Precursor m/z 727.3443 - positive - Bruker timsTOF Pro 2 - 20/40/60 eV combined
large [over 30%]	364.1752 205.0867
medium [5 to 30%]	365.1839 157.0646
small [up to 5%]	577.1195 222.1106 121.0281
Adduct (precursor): [2M+H]+. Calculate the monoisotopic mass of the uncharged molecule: 363.1682. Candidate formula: C19H25NO6. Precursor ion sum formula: C38H51N2O12+. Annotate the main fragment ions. 364.1752 C19H26NO6+; 205.0867 C12H13O3+; 157.0646 C11H9O+; 121.0281 C7H5O2+. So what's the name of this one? 2-(4-{4-[(oxolan-2-yl)methoxy]benzamido}oxan-4-yl)acetic acid. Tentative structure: O=C(O)CC1(NC(=O)c2ccc(OCC3CCCO3)cc2)CCOCC1.
